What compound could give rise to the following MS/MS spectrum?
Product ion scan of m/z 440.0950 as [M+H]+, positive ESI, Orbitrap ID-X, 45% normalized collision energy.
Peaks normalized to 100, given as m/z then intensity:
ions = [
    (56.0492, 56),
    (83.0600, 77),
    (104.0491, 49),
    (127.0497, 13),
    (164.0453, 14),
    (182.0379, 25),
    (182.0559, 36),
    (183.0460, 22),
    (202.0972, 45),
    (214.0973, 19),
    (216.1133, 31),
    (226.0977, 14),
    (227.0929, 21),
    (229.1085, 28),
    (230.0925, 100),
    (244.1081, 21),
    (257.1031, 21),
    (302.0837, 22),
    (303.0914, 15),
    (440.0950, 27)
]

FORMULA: C21H18ClN5O2S
SMILES: c1cccc(Cl)c1C=NN1C(=O)CSC1=Nc1c(C)n(C)n(-c2ccccc2)c1=O
